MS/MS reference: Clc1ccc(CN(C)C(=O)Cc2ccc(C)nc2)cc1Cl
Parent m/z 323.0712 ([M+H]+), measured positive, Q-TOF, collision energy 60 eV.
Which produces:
HIGH [above 30% of base peak]	106.066 [C7H8N+]	107.073 [C7H9N+]	134.061 [C8H8NO+]
MID [5-30%]	77.039 [C6H5+]	79.055	92.050 [C6H6N+]	158.977 [C7H5Cl2+]
LOW [below 5%]	78.034 [C5H4N+]	80.050 [C5H6N+]	91.042 [C6H5N+]	163.088
